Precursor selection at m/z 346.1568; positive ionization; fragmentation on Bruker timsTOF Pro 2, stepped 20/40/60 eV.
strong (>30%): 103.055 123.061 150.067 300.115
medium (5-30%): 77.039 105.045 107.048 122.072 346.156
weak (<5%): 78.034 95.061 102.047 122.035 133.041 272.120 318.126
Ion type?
[M+H]+
Anyone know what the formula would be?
C18H20FN3O3
Proposed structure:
CCOC(=O)c1[nH]nc(NC(=O)C(C)c2cccc(F)c2)c1C1CC1
